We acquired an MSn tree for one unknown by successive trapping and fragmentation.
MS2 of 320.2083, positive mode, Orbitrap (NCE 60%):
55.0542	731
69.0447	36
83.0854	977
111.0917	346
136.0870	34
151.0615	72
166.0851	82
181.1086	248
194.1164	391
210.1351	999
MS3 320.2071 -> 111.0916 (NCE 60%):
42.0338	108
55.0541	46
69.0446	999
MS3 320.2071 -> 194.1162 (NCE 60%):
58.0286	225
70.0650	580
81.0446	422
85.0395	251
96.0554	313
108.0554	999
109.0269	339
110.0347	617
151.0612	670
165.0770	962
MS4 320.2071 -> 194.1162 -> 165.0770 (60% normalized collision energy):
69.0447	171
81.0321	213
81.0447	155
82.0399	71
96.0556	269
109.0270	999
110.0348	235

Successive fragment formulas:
C16H26N5O2+ -(C7H12NO)-> C9H14N4O+ -(C2H5)-> C7H9N4O+
Name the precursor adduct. [M+H]+. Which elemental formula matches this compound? C16H25N5O2. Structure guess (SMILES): COc1nc(CNC(=O)C2CCCCC2)nc(N2CCCC2)n1.
